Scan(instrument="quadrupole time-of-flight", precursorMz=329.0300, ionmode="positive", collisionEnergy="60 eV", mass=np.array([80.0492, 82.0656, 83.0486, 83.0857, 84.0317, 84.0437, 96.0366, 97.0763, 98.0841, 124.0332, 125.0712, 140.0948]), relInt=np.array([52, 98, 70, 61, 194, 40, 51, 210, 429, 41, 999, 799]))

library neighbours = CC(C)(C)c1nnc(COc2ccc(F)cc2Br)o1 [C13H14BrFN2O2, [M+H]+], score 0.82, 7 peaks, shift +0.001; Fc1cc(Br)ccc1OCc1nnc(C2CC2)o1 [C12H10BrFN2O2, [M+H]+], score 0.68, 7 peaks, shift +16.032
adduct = [M+H]+
neutral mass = 328.0223
formula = C13H14BrFN2O2
groups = benzene ring; aryl fluoride; aryl bromide
smiles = CC(C)(C)c1nnc(COc2ccc(Br)cc2F)o1
